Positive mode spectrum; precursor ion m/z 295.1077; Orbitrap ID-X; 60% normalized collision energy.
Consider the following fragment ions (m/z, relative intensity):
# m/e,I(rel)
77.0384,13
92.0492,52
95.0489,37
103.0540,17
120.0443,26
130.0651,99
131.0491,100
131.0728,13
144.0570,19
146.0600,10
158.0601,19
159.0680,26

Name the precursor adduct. [M+H]+. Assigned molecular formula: C17H14N2O3. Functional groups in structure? amide, benzene ring. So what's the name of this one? PHCCC. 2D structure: O=C(Nc1ccccc1)C12CC1C(=NO)c1ccccc1O2.
